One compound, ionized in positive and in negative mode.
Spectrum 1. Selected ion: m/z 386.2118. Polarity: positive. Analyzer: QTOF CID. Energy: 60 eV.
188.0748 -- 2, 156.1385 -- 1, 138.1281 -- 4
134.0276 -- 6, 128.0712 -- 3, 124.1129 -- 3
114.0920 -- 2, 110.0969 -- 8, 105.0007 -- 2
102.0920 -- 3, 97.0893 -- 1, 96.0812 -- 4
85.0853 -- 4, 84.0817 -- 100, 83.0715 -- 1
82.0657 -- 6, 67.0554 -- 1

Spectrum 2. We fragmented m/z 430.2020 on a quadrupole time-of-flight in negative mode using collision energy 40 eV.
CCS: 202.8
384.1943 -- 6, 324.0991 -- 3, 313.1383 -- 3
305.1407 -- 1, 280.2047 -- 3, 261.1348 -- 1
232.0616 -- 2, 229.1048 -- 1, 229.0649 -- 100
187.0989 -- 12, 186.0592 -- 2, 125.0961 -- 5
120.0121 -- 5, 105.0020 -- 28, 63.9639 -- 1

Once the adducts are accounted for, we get 385.2045 from 386.2118 as [M+H]+, 385.2038 from 430.2020 as [M+HCOO]-.
MolecularFormula: C18H31N3O4S. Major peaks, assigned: from the [M+HCOO]- precursor, 384.1943 C18H30N3O4S-; 229.0649 C9H13N2O3S-; 125.0961 C8H13O-; 120.0121 C3H6NO2S-; 105.0020 C3H5O2S-. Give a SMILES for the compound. O=C(NC1CCCN(S(=O)(=O)C2CC2)C1)N1CCCC(OC2CCC2)C1.
